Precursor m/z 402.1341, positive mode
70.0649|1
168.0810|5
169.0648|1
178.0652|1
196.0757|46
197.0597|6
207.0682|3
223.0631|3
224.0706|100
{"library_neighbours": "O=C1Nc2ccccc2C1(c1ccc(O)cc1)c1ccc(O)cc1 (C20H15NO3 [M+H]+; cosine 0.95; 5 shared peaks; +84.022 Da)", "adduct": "[M+H]+", "neutral_mass": "401.1263", "formula": "C24H19NO5", "precursor_ion": "C24H20NO5+", "smiles": "CC(=O)Oc1ccc(C2(c3ccc(OC(C)=O)cc3)C(=O)Nc3ccccc32)cc1", "name": "Oxyphenisatin acetate", "instrument": "Orbitrap ID-X", "collision_energy": "60% (normalized)"}
